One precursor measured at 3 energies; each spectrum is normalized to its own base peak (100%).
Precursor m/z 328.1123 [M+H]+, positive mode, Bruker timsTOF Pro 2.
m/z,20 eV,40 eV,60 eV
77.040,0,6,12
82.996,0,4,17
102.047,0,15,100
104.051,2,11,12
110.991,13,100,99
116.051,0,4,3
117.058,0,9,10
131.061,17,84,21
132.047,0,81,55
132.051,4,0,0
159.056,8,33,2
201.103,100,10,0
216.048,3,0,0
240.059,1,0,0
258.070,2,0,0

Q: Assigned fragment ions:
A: 201.103 C12H13N2O+; 159.056 C9H7N2O+; 131.061 C8H7N2+; 117.058 C8H7N+; 110.991 C5H3OS+; 104.051 C7H6N+; 82.996 C4H3S+; 77.040 C6H5+
Q: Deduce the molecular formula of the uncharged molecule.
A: C17H17N3O2S
Q: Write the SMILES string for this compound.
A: CCCc1nc(C(NC(=O)c2ccsc2)c2ccccc2)no1
Q: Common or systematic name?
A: N-[phenyl(5-propyl-1,2,4-oxadiazol-3-yl)methyl]thiophene-3-carboxamide
